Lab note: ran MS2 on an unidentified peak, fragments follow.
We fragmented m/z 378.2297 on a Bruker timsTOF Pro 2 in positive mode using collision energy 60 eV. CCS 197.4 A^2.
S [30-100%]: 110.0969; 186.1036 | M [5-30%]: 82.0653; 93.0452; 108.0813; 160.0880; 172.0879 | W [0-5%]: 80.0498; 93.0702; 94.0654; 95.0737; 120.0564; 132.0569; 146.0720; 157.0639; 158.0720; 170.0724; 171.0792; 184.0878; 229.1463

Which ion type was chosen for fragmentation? [M+H]+. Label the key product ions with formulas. 186.1036 C11H12N3+; 172.0879 C10H10N3+; 160.0880 C9H10N3+; 158.0720 C9H8N3+; 110.0969 C7H12N+; 108.0813 C7H10N+; 93.0452 C5H5N2+; 82.0653 C5H8N+. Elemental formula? C22H27N5O. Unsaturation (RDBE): 12. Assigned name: N-(2,4-dimethylphenyl)-2-(4-{[1,2,4]triazolo[4,3-a]pyridin-3-yl}piperidin-1-yl)propanamide. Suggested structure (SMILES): Cc1ccc(NC(=O)C(C)N2CCC(c3nnc4ccccn34)CC2)c(C)c1.
